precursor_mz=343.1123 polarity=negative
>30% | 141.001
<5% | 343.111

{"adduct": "[M-H]-", "neutral_mass": "344.1195", "formula": "C18H20N2O3S", "fragments": "141.001 C6H5O2S-", "rdbe": "10", "smiles": "O=C(Nc1ccccc1CS(=O)(=O)c1ccccc1)C1CCNC1", "instrument": "Bruker timsTOF Pro 2", "collision_energy": "20 eV", "ccs": "183.8"}
